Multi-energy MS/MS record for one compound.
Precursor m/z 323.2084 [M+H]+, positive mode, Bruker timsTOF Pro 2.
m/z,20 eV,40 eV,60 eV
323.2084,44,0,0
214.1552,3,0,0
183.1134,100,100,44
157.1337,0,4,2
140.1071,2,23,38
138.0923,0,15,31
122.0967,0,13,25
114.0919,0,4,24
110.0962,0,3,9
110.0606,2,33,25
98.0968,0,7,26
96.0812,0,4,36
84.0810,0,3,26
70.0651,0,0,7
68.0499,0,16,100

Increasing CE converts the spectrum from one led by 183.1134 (C9H15N2O2+) to one led by 68.0499 (C4H6N+).
{"fragments": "183.1134 C9H15N2O2+, 140.1071 C8H14NO+, 138.0923 C8H12NO+, 122.0967 C8H12N+, 114.0919 C6H12NO+, 110.0606 C6H8NO+, 98.0968 C6H12N+, 96.0812 C6H10N+", "formula": "C16H26N4O3", "smiles": "Cc1noc(C)c1CN(C)C(=O)NCC1CN2CCCC2CO1"}
